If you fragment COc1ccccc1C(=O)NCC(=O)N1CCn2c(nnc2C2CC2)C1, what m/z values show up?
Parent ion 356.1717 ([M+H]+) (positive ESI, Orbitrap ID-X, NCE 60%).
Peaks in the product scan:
165.113:5[C8H13N4+] 135.044:100[C8H7O2+] 105.044:2[C6H5N2+] 95.049:14[C6H7O+] 79.054:5[C6H7+] 77.038:4[C6H5+]
